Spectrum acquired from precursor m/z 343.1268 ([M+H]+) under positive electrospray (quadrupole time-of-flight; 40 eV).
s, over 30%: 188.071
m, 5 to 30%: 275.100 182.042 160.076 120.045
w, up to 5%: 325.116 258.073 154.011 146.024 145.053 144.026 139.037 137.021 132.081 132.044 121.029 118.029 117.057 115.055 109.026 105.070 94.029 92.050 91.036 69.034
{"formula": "C16H17F3N2O3", "smiles": "O=C(Nc1cccc(C(=O)N2CCC(O)(C(F)(F)F)C2)c1)C1CC1"}
